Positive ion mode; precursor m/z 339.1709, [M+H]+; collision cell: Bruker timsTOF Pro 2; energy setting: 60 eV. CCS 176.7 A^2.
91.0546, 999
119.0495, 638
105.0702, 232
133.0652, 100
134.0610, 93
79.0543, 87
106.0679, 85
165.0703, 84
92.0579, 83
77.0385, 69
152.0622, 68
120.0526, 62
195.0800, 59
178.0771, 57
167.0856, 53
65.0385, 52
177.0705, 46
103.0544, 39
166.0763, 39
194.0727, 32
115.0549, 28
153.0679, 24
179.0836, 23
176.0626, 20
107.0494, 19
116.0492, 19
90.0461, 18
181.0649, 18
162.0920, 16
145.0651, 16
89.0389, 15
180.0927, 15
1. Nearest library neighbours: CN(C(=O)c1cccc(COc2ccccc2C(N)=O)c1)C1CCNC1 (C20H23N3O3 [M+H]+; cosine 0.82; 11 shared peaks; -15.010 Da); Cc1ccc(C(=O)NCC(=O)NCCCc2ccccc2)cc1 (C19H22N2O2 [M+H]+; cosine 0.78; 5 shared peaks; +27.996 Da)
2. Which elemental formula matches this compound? C20H22N2O3
3. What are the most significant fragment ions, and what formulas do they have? 119.0495 C8H7O+, 105.0702 C8H9+, 91.0546 C7H7+
4. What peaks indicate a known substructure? 91.0546 = benzyl/tropylium, 77.0385 = phenyl
5. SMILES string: CCNC(=O)c1cccc(CNC(=O)C2COc3ccccc3C2)c1
